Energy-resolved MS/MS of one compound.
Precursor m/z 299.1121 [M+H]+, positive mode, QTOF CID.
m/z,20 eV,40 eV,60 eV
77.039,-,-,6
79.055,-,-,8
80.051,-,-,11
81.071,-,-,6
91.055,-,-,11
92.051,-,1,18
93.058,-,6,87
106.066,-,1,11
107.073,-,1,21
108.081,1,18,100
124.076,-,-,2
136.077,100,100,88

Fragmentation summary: 136.077 C8H10NO+
Determine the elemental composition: C13H13F3N4O
Write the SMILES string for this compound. Cc1cc(C)c(CNc2nccc(C(F)(F)F)n2)c(=O)[nH]1
